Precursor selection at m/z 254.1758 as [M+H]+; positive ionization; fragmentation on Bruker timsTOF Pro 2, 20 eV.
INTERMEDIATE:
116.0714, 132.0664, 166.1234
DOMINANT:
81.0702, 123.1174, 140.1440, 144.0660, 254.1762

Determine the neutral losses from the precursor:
C4H8O2 (C4H8O2) to 166.1234
State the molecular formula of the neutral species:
C14H23NO3
Putative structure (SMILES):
O=C(NC1CC1C1CCCCC1)C1(O)CCOC1
